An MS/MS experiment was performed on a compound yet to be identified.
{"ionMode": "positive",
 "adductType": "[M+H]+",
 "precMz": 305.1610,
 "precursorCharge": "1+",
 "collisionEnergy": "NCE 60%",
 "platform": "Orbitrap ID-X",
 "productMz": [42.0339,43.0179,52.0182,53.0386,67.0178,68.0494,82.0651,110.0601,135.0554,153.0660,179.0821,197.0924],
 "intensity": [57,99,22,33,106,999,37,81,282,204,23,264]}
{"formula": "C15H20N4O3", "groups": "amide, pyrazole", "smiles": "Cc1noc(C)c1CNC(=O)c1n[nH]c2c1CC(C)OC2C"}
